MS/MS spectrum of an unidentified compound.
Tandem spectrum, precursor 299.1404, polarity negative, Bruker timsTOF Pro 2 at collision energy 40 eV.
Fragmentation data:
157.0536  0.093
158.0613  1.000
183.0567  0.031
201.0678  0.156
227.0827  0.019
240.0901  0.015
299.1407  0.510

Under [M-H]-, neutral M equals 299.1404 + 1.0073 = 300.1477 Da.
The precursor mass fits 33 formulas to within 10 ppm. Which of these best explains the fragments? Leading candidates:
C8H22FN6O3P +0.6 ppm, 92%
C17H20N2O3 +0.9 ppm, 99%
C10H20N8OS -1.3 ppm, 95%
C11H21N6O2P +4.4 ppm, 96%
Consensus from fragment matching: C17H20N2O3 (+0.9 ppm error, RDBE 9).
Interpretation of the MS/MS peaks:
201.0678 C11H9N2O2-, loss of C6H10O
183.0567 C11H7N2O-, loss of C6H12O2
158.0613 C10H8NO-, loss of C7H11NO2
157.0536 C10H7NO-, loss of C7H12NO2
Assigned: 4-hydroxy-8-methyl-N-(oxepan-4-yl)quinoline-3-carboxamide / C17H20N2O3 / c1(C)cccc2c(O)c(C(=O)NC3CCCOCC3)cnc12
